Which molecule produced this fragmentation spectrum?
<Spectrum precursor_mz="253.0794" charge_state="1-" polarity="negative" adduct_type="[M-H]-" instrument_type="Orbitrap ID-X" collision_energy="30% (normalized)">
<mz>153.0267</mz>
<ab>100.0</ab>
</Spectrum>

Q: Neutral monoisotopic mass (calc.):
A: 254.0867
Q: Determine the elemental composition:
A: C12H12F2N2O2
Q: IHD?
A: 7
Q: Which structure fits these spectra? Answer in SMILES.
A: CC(C)C(C(=O)O)n1cnc2cc(F)c(F)cc21
Q: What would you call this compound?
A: 2-(5,6-difluoro-1H-1,3-benzodiazol-1-yl)-3-methylbutanoic acid
